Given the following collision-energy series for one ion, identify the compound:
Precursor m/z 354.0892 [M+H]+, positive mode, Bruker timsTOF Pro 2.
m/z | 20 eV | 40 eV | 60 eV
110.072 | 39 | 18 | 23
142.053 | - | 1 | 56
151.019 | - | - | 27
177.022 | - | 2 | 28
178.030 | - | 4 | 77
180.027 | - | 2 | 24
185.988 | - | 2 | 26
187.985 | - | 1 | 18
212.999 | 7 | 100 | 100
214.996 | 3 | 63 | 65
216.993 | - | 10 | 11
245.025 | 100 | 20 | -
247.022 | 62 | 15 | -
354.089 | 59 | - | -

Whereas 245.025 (C10H11Cl2N2O+) is the most intense fragment under gentle conditions, 212.999 (C9H7Cl2N2+) prevails under harsh ones.
{"fragments": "245.025 C10H11Cl2N2O+, 212.999 C9H7Cl2N2+, 185.988 C8H6Cl2N+, 177.022 C9H6ClN2+, 142.053 C9H6N2+, 110.072 C5H8N3+", "formula": "C15H17Cl2N5O", "smiles": "COC1CC(c2nnc3n2CCC3)N(c2ncc(Cl)cc2Cl)C1"}
